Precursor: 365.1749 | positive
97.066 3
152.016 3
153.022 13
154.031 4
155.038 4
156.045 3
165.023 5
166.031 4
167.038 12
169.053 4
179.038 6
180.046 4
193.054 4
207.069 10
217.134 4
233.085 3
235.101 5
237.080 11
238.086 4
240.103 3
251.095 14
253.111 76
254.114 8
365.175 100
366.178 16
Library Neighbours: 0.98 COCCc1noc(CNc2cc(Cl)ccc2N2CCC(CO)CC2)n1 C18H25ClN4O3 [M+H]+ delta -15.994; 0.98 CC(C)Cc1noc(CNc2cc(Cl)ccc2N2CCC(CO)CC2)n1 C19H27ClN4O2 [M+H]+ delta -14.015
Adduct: [M+H]+
Candidate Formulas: C11H24F4N6OS (+2.1 ppm), C18H25ClN4O2 (+2.8 ppm), C19H28N2OS2 (+9.1 ppm); 70 CHNOPSFCl formulas within 10 ppm
Formula: C18H25ClN4O2
Fragments: 165.023 C8H6ClN2+, 97.066 C6H9O+
Rdbe: 8
Smiles: CCCc1noc(CNc2cc(Cl)ccc2N2CCC(CO)CC2)n1
Name: [1-(4-chloro-2-{[(3-propyl-1,2,4-oxadiazol-5-yl)methyl]amino}phenyl)piperidin-4-yl]methanol
Instrument: Bruker timsTOF Pro 2
Collision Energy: stepped 20/40/60 eV
Ccs: 185.8
